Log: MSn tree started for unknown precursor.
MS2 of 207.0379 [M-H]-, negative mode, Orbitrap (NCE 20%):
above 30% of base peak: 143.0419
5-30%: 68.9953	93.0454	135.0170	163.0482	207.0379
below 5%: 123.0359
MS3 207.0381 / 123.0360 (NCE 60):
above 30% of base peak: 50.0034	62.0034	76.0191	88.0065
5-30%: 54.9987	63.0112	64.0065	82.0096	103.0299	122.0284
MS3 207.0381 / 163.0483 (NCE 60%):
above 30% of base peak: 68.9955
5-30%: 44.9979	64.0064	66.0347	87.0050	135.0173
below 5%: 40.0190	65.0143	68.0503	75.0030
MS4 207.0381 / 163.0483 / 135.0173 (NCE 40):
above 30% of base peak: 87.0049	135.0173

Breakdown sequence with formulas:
C7H6F3N2O2-, minus CH2F2O2 gives C6H4FN2-
C7H6F3N2O2-, minus CO2 gives C6H6F3N2-, minus C2H4 gives C4H2F3N2-
{"formula": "C7H7F3N2O2", "smiles": "CC(C(=O)O)n1ccc(C(F)(F)F)n1", "name": "2-[3-(trifluoromethyl)-1H-pyrazol-1-yl]propanoic acid"}
